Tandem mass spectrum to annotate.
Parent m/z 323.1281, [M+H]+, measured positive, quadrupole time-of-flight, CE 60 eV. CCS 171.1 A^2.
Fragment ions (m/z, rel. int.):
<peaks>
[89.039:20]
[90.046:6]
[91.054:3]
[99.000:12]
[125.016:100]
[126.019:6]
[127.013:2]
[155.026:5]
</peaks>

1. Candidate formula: C15H19ClN4O2
2. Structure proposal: COc1cc(Cl)ccc1CN1CCC(O)(Cn2ccnn2)C1
